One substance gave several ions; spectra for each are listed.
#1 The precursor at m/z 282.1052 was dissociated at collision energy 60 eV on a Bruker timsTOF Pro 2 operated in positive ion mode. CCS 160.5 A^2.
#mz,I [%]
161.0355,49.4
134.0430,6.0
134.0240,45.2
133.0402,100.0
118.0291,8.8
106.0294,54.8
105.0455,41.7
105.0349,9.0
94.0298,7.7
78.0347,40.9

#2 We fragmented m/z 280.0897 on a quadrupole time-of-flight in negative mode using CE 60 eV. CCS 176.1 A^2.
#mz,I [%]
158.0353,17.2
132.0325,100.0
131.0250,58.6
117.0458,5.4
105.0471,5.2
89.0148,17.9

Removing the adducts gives 281.0979 from 282.1052 as [M+H]+, 281.0970 from 280.0897 as [M-H]-.
Top-ranked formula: C13H13F2N3O2. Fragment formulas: from the [M-H]- precursor, 158.0353 C8H4N3O-; 132.0325 C7H4N2O-; 131.0250 C7H3N2O-; 117.0458 C7H5N2-. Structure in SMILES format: O=C(c1cc(-c2ccoc2)n[nH]1)N1CC(CC(F)F)C1. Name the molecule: 5-[3-(2,2-difluoroethyl)azetidine-1-carbonyl]-3-(furan-3-yl)-1H-pyrazole.
